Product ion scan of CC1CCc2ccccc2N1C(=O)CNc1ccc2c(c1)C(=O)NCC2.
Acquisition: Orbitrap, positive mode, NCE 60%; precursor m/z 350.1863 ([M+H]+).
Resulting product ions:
104.049:64[C7H6N+] 106.065:531[C7H8N+] 132.081:223[C9H10N+] 146.060:81[C9H8NO+] 147.092:64[C9H11N2+] 148.112:138[C10H14N+] 157.076:91[C10H9N2+] 175.087:999[C10H11N2O+]
